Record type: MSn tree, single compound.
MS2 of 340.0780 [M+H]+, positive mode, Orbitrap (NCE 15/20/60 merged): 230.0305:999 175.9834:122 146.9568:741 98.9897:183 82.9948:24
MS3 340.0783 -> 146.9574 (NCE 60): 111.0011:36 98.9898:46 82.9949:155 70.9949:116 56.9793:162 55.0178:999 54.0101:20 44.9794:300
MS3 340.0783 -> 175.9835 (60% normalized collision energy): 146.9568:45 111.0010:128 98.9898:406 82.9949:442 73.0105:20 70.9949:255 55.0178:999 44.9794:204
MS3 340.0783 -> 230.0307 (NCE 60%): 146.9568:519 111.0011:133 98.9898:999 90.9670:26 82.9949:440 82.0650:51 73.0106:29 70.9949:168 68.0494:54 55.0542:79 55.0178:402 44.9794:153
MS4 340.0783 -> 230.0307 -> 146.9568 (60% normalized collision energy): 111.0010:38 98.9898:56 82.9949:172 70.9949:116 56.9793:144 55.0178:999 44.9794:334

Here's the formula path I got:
C14H18N3O3S2+ -(C10H15N3O)-> C4H3O2S2+
C14H18N3O3S2+ -(C9H12N2O)-> C5H6NO2S2+
C14H18N3O3S2+ -(C5H6N2O)-> C9H12NO2S2+ -(C5H9N)-> C4H3O2S2+
1. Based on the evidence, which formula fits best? C14H17N3O3S2
2. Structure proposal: Cc1ccc(OC2CCCN(S(=O)(=O)c3cccs3)C2)nn1
